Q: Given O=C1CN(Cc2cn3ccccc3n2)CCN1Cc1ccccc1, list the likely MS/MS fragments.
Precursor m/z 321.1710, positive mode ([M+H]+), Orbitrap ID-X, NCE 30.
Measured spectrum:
#mass/charge,INTENSITY,Ion
131.0599,1000,C8H7N2+
148.0754,31,C9H10NO+
148.1116,51,C10H14N+
174.1022,31,C10H12N3+
175.1226,34,C11H15N2+
188.1176,36,C11H14N3+
293.1759,111,C18H21N4+
321.1709,62,C19H21N4O+
